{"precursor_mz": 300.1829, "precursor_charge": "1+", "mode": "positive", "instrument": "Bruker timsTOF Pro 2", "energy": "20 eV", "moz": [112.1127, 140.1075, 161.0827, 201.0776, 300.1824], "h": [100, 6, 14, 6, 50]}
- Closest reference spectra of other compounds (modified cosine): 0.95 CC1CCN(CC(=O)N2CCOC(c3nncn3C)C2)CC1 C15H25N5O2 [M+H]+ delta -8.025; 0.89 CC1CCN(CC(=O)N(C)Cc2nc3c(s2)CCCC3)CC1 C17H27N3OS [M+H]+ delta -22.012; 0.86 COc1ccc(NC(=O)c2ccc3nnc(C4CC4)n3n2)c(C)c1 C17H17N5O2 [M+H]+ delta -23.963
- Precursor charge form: [M+H]+
- Elemental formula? C16H21N5O
- MS2 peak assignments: 201.0776 C10H9N4O+, 161.0827 C8H9N4+, 140.1075 C8H14NO+, 112.1127 C7H14N+
- Inferred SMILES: CC1CCC(C)N1CC(=O)Nc1c[nH]nc1-c1ccccn1
